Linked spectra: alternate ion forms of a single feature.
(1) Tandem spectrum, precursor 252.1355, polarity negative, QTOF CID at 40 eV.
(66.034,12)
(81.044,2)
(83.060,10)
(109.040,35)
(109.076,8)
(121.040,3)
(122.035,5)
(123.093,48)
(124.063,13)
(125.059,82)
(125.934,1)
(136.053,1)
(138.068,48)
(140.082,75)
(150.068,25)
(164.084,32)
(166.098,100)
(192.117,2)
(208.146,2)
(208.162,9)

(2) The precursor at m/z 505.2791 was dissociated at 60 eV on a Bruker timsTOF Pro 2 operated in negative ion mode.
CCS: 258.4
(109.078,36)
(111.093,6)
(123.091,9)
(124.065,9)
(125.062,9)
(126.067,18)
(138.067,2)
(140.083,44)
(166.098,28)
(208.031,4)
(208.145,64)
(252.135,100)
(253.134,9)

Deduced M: 253.1428 from 252.1355 as [M-H]-; 253.1432 from 505.2791 as [2M-H]-.
Formula: C12H19N3O3
Fragments: from the [M-H]- precursor, 166.098 C8H12N3O-, 140.082 C6H10N3O-, 138.068 C6H8N3O-, 125.059 C7H9O2-, 109.040 C5H5N2O-
Name: rac-2-[(3R,4R)-4-methyl-1-[3-(propan-2-yl)-1,2,4-oxadiazol-5-yl]pyrrolidin-3-yl]acetic acid
Smiles: n1c(C(C)C)noc1N1CC(C)C(CC(=O)O)C1
